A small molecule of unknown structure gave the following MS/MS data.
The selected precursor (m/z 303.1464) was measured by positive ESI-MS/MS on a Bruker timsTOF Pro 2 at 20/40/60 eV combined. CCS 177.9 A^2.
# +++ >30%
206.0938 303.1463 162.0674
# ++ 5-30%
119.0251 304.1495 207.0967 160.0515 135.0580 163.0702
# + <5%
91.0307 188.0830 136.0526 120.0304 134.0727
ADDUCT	[M+H]+
FORMULA	C15H18N4O3
SMILES	O=C(NCc1ccoc1)Nc1ccc(N2CCOCC2)nc1
